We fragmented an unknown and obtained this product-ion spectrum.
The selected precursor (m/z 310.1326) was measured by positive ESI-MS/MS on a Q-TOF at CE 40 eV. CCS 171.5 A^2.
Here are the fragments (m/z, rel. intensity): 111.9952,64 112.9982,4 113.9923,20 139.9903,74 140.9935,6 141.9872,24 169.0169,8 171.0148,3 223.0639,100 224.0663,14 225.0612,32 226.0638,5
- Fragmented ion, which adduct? [M+H]+
- Mass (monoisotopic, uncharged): 309.1244
- Ion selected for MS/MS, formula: C15H21ClN3O2+
- Peak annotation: 223.0639 C11H12ClN2O+, 169.0169 C7H6ClN2O+, 139.9903 C6H3ClNO+, 111.9952 C5H3ClN+
- What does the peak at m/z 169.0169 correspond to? C7H6ClN2O+
- Determine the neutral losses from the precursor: C4H9NO (morpholine) to 223.0639
- Assigned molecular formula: C15H20ClN3O2
- Hydrogen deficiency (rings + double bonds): 7
- List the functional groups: amide, tertiary amine, pyridine, morpholine, pyrrolidine, aryl chloride
- Top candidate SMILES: O=C(c1ccc(Cl)cn1)N1CCCC1CN1CCOCC1
